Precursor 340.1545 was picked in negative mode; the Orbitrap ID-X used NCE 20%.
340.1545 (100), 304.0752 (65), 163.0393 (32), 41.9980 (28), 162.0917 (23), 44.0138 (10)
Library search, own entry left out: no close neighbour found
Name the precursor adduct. [M-H]-
Determine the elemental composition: C20H23NO4
Major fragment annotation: 163.0393 C9H7O3-, 162.0917 C10H12NO-, 44.0138 CH2NO-, 41.9980 CNO-
What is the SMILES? CCC(C(=O)NCCC(O)c1ccc2c(c1)OCO2)c1ccccc1
